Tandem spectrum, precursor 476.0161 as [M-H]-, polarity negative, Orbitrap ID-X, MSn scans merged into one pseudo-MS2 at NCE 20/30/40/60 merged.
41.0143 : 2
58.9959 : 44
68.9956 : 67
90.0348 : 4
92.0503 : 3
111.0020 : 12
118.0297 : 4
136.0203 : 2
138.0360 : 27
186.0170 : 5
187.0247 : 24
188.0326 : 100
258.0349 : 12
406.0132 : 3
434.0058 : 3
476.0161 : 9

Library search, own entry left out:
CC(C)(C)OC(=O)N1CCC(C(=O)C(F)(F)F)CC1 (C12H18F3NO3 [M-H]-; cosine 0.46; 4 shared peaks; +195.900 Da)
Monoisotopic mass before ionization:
477.0252
Provide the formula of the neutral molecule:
C15H13F6N3O4S2
Any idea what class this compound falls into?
Benzene and substituted derivatives / Sulfanilides
2D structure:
c1(C(O)(C(F)(F)F)C(F)(F)F)ccc(NS(=O)(=O)c2sc(NC(C)=O)nc2C)cc1
